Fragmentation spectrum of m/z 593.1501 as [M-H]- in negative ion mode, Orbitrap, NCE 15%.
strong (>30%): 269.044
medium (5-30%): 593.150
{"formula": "C27H30O15", "smiles": "O=c1cc(-c2ccccc2)oc2cc(OC3OC(COC4OC(CO)C(O)C(O)C4O)C(O)C(O)C3O)c(O)c(O)c12", "name": "Oroxin B"}
